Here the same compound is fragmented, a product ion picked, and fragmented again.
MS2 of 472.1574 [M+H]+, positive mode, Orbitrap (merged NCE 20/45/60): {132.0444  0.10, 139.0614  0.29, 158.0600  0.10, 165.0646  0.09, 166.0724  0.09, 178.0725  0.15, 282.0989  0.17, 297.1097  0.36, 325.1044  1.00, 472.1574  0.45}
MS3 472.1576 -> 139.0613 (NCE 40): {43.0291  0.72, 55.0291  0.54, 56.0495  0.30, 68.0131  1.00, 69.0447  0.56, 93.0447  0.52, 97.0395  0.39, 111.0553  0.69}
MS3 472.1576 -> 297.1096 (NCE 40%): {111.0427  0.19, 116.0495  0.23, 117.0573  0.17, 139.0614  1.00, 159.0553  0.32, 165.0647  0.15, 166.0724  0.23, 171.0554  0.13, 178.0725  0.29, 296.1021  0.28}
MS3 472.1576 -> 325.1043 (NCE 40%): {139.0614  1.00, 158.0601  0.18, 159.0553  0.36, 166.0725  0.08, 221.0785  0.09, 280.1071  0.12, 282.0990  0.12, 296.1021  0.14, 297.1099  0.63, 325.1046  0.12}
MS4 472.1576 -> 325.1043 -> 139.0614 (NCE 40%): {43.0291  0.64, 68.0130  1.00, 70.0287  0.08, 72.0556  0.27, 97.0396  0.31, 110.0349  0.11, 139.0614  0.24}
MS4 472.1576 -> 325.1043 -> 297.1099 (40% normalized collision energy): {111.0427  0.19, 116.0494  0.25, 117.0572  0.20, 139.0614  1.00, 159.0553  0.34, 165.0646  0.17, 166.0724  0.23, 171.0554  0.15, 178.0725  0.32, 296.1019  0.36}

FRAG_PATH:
C20H22N7O7+ -(C15H15N3O6)-> C5H7N4O+
C20H22N7O7+ -(C6H9NO5)-> C14H13N6O2+
C20H22N7O7+ -(C5H9NO4)-> C15H13N6O3+ -(C10H6N2O2)-> C5H7N4O+
C20H22N7O7+ -(C5H9NO4)-> C15H13N6O3+ -(CO)-> C14H13N6O2+
{"formula": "C20H21N7O7", "smiles": "Nc1nc(=O)c2c([nH]1)NCC1CN(c3ccc(C(=O)NC(CCC(=O)O)C(=O)O)cc3)C(=O)N21"}
